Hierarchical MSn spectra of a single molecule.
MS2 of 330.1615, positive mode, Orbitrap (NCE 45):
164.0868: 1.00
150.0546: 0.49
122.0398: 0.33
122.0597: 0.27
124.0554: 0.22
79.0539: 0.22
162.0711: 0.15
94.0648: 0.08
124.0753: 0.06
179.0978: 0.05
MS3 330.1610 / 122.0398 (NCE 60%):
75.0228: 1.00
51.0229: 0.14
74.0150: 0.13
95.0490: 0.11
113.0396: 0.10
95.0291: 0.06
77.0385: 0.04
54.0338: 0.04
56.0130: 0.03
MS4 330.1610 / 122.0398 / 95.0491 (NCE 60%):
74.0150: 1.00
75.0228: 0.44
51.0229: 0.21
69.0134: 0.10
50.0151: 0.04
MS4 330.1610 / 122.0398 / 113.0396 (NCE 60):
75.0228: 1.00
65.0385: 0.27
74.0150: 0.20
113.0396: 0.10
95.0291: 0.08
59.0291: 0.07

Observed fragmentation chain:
C18H21FN3O2+, minus C11H16N2O2 gives C7H5FN+
Ionization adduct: [M+H]+
Deduce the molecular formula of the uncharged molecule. C18H20FN3O2
Which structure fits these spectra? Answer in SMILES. CCc1cc(C(=O)NC2CCN(c3ccccc3F)C2)cc(=O)[nH]1
